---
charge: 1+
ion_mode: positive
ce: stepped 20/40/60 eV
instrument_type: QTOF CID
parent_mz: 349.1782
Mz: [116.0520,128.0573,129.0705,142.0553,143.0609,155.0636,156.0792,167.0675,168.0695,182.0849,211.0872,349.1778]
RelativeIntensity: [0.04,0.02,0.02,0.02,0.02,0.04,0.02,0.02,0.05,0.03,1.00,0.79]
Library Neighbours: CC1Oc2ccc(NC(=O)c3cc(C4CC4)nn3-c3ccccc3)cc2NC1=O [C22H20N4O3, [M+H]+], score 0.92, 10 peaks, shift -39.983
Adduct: [M+H]+
Neutral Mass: 348.1699
Formula: C19H20N6O
Precursor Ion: C19H21N6O+
Fragments: 211.0872 C13H11N2O+; 168.0695 C11H8N2+
Smiles: Cc1nnc2n1CCN(C(=O)c1cc(C3CC3)nn1-c1ccccc1)C2
Name: 3-cyclopropyl-5-{3-methyl-5H,6H,7H,8H-[1,2,4]triazolo[4,3-a]pyrazine-7-carbonyl}-1-phenyl-1H-pyrazole
